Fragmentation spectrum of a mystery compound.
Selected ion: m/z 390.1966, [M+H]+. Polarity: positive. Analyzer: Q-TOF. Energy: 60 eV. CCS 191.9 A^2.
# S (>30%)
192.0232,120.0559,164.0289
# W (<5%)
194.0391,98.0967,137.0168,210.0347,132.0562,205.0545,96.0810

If [M+H]+ is correct, the neutral compound is 390.1966 - 1.0073 = 389.1893 Da.
The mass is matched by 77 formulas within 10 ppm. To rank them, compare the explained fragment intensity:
C19H27N5O2S +2.0 ppm, 99%
C14H28ClN9S +4.2 ppm, 99%
C15H27N5O7 -4.4 ppm, 99%
Product-ion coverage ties C19H27N5O2S with C15H27N5O7; formula assigned as C19H27N5O2S (+2.0 ppm, RDBE 9).
Consistent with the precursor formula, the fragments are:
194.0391 C8H8N3OS+, loss of C11H20N2O
192.0232 C8H6N3OS+, loss of C11H22N2O
164.0289 C7H6N3S+, loss of C12H22N2O2
137.0168 C6H5N2S+, loss of C13H23N3O2
98.0967 C6H12N+, loss of C13H16N4O2S
Putative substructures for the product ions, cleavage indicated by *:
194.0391 *C(=O)c1csc(-c2cnn(C)c2)n1
192.0232 *C(=O)c1csc(-c2cnn(C)c2)n1
164.0289 *c1csc(-c2cnn(C)c2)n1
98.0967 *CC1CCCN(*)C1
Match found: C19H27N5O2S / Cn1cc(-c2nc(C(=O)N3CCCC(CNC(=O)C(C)(C)C)C3)cs2)cn1
